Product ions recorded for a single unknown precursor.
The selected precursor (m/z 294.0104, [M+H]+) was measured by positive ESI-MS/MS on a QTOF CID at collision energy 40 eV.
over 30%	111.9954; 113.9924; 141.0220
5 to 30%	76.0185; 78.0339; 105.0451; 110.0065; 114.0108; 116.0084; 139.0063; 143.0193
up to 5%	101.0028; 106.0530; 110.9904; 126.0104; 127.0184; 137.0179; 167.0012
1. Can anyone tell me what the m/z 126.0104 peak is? C6H5ClN+
2. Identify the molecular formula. C12H8ClN3O2S
3. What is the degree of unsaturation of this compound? 10
4. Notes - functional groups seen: pyridine, thiophene, aryl chloride
5. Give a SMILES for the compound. O=c1oc(-c2cccs2)nn1Cc1ccc(Cl)cn1
6. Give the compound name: 3-[(5-chloropyridin-2-yl)methyl]-5-(thiophen-2-yl)-2,3-dihydro-1,3,4-oxadiazol-2-one
